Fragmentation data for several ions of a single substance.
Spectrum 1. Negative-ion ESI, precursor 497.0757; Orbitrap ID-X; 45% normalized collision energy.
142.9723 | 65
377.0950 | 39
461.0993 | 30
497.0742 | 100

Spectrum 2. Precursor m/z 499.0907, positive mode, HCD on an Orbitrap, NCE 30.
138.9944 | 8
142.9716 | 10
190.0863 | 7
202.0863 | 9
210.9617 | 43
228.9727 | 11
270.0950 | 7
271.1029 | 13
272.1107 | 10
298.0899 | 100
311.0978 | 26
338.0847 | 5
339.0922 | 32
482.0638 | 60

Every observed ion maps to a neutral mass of 498.0830 from 497.0757 as [M-H]-, 498.0834 from 499.0907 as [M+H]+.
1. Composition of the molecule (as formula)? C25H23ClN2O3S2
2. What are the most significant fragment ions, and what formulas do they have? from the [M+H]+ precursor, 482.0638 C25H21ClNO3S2+, 298.0899 C17H16NO2S+, 272.1107 C16H18NOS+, 210.9617 C9H4ClO2S+, 142.9716 C6H4ClS+
3. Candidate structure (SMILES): O=C1NC(c2ccc(N3CCOCC3)cc2)(c2ccsc2)CC(O)=C1Sc1ccccc1Cl
4. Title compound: GNE-140
